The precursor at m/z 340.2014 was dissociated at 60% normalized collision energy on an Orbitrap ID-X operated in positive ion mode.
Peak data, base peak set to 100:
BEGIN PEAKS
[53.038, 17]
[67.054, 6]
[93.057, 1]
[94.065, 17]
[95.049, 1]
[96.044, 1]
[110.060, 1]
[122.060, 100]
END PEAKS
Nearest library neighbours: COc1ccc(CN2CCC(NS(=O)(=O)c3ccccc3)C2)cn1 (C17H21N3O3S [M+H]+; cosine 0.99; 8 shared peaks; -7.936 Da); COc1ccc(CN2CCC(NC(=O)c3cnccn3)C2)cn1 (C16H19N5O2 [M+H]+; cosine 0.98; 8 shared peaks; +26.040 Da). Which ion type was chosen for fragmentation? [M+H]+. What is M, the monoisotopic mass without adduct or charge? 339.1947. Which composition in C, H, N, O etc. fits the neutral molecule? C20H25N3O2. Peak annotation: 122.060 C7H8NO+, 94.065 C6H8N+, 67.054 C5H7+, 53.038 C4H5+. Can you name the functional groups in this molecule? amide; methoxy; tertiary amine; benzene ring; pyridine; piperazine. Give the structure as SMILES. COc1ccc(CN2CCN(C(=O)CCc3ccccc3)CC2)cn1. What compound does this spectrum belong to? 1-{4-[(6-METHOXYPYRIDIN-3-YL)METHYL]PIPERAZIN-1-YL}-3-PHENYLPROPAN-1-ONE.
